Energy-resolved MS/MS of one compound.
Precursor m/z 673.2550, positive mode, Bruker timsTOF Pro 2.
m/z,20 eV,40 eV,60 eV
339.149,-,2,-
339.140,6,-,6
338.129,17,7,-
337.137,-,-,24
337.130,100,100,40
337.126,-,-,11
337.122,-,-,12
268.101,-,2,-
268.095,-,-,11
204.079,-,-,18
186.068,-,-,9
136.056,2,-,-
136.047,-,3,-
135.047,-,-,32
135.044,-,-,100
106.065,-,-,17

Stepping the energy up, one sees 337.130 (C18H17N4O3+) lose its lead to 135.044 (C8H7O2+).
Anyone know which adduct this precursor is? [2M+H]+. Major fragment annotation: 337.130 C18H17N4O3+, 135.044 C8H7O2+, 106.065 C7H8N+. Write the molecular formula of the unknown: C18H16N4O3. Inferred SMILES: O1COc2ccc(CN(C(=O)Cn3cncn3)c3ccccc3)cc21.
